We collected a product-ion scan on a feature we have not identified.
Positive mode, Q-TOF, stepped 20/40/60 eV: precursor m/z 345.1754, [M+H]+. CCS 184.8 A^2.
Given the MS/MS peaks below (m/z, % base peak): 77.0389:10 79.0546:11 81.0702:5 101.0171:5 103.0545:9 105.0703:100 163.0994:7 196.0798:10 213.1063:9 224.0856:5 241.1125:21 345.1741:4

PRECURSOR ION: C18H25N4OS+
FRAGMENTS: 241.1125 C10H17N4OS+; 105.0703 C8H9+; 79.0546 C6H7+
FORMULA: C18H24N4OS
SMILES: Cc1nnsc1C(=O)NCC1(NC(C)c2ccccc2)CCCC1
